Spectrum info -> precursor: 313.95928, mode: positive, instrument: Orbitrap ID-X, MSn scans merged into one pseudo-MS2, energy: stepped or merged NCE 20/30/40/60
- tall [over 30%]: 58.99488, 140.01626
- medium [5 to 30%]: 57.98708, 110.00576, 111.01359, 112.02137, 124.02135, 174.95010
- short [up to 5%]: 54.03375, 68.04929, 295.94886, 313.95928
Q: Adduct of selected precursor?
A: [M+H]+
Q: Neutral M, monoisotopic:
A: 312.9521
Q: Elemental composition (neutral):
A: C10H8BrN3O2S
Q: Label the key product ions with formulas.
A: 174.95010 C4H4BrN2O+; 140.01626 C6H6NOS+; 112.02137 C5H6NS+; 111.01359 C5H5NS+; 110.00576 C5H4NS+
Q: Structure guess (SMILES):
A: Brc1cnc(OC2(c3nccs3)COC2)nc1
